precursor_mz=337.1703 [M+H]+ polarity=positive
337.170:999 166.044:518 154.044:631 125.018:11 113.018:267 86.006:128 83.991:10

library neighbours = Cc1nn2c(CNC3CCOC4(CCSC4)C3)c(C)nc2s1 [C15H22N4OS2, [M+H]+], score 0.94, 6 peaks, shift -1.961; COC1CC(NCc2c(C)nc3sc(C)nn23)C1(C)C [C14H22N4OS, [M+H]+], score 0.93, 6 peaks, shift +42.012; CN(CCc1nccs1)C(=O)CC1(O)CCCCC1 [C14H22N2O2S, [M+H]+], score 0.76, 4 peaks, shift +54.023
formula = C16H24N4O2S
smiles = Cc1nn2c(CNC3CCOC4(CCOCC4)C3)c(C)nc2s1
instrument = Bruker timsTOF Pro 2
collision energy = stepped 20/40/60 eV
ccs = 184.9
